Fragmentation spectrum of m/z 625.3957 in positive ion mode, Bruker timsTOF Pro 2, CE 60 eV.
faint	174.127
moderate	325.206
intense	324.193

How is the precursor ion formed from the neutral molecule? [2M+Na]+
What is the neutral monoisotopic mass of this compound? 301.2042
Determine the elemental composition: C19H27NO2
Fragment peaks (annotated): 324.193 C19H27NNaO2+
Notes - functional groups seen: amide; alcohol; benzene ring
What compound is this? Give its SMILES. Cc1cccc(C2(C(=O)NC3CCC(CO)C3)CCCC2)c1
